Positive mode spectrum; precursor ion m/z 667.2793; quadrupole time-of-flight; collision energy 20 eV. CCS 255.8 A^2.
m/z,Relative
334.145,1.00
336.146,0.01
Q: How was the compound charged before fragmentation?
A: [2M+H]+
Q: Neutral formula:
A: C21H19NO3
Q: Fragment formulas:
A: 334.145 C21H20NO3+
